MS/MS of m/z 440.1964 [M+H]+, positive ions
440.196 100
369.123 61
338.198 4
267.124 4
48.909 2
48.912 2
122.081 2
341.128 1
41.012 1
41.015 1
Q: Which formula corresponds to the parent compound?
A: C22H26ClN7O
Q: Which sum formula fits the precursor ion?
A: C22H27ClN7O+
Q: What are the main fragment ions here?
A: 369.123 C18H18ClN6O+, 338.198 C19H24N5O+, 267.124 C15H15N4O+
Q: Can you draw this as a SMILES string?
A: O=C(C1CCCN(c2ccc3[nH]c(C4(n5cc(Cl)cn5)CC4)nc3n2)C1)N1CCCC1
Q: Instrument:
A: Orbitrap ID-X
Q: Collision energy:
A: NCE 20%
